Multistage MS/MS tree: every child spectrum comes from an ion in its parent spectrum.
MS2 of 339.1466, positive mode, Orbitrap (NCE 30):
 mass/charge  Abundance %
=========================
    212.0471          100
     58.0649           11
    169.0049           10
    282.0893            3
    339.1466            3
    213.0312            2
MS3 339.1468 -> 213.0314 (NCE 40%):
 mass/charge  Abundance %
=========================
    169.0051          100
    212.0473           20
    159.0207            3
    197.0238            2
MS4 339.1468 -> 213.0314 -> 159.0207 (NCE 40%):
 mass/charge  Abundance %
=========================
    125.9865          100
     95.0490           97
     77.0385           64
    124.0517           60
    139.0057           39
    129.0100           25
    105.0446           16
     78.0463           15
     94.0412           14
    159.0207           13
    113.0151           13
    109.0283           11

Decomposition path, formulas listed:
C17H24ClN2O3+ -(C7H14N2)-> C10H10ClO3+ -(C3H2O)-> C7H8ClO2+
Adduct: [M+H]+
Formula: C17H23ClN2O3
Smiles: COc1ccc(C(=O)N2CCOC23CCN(CC)CC3)cc1Cl
